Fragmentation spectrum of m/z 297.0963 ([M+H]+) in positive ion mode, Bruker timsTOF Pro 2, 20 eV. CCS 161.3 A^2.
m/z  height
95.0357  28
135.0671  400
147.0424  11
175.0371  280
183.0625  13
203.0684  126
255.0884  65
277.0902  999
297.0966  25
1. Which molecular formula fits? C13H11F3N4O
2. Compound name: 1-{3-[3-(trifluoromethyl)phenoxy]propyl}-1H-1,2,4-triazole-3-carbonitrile
3. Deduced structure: N#Cc1ncn(CCCOc2cccc(C(F)(F)F)c2)n1
